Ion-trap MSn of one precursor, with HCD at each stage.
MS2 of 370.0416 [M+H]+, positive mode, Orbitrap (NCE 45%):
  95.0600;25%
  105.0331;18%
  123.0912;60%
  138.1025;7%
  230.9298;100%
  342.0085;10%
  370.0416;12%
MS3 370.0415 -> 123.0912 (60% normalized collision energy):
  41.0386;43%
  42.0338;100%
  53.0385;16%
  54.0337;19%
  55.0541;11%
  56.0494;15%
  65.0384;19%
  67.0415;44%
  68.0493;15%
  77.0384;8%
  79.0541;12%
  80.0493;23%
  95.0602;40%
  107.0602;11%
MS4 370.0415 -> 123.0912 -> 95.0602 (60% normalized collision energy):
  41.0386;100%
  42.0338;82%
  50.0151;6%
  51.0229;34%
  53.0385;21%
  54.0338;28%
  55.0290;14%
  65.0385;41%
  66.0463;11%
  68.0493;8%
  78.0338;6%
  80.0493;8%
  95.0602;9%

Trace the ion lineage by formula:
C14H17IN3O+ -(C7H6INO)-> C7H11N2+ -(C2H4)-> C5H7N2+
Q: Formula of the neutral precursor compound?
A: C14H16IN3O
Q: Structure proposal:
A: CCn1nc(C)c(NC(=O)c2cccc(I)c2)c1C
Q: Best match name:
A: N-(1-ethyl-3,5-dimethyl-1H-pyrazol-4-yl)-3-iodobenzamide
